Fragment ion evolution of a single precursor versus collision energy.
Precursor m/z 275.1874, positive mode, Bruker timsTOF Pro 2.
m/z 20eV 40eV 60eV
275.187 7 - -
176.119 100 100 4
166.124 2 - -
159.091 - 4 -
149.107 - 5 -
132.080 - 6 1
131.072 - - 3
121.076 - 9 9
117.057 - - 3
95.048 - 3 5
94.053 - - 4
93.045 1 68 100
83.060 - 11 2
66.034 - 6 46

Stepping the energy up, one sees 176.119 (C10H14N3+) lose its lead to 93.045 (C5H5N2+).
{"adduct": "[M+H]+", "fragments": "176.119 C10H14N3+, 93.045 C5H5N2+, 66.034 C4H4N+", "formula": "C15H22N4O", "smiles": "O=C(NCC1CC1)C1(NCc2cncnc2)CCCC1"}
